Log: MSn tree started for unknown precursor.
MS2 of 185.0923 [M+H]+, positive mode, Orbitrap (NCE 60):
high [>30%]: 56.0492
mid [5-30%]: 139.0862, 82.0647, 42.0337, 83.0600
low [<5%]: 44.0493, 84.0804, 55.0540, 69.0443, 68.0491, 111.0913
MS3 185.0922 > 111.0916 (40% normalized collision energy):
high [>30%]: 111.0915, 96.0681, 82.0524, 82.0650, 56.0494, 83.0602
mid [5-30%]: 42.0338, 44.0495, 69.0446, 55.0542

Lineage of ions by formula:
C8H13N2O3+ -(C2H2O3)-> C6H11N2+
{"formula": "C8H12N2O3", "smiles": "O=C(O)CN1CCN(C2CC2)C1=O"}
